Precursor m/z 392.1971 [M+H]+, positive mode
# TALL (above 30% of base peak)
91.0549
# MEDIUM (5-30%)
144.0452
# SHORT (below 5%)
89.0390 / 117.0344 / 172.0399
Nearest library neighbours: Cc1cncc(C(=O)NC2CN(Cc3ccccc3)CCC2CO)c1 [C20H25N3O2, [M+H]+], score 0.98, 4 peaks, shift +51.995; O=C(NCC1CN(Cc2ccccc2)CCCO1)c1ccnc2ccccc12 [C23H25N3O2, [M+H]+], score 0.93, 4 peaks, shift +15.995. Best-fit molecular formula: C23H25N3O3. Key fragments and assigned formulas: 172.0399 C10H6NO2+; 144.0452 C9H6NO+; 91.0549 C7H7+; 89.0390 C7H5+. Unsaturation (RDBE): 13. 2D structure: O=C(NCC1CN(Cc2ccccc2)CCCO1)c1cc2ccccc2c(=O)[nH]1. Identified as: N-[(4-benzyl-1,4-oxazepan-2-yl)methyl]-1-oxo-1,2-dihydroisoquinoline-3-carboxamide. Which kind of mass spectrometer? Bruker timsTOF Pro 2. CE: 60 eV. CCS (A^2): 194.8.
